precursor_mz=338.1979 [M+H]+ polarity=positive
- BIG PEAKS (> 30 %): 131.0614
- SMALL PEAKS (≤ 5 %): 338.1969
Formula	C19H23N5O
Fragments	131.0614 C8H7N2+
Smiles	c1(C(=O)NC2CCN(Cc3cnc4ccccn34)CC2)cccn1C
Instrument	Bruker timsTOF Pro 2
Collision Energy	20 eV
Ccs	192.5
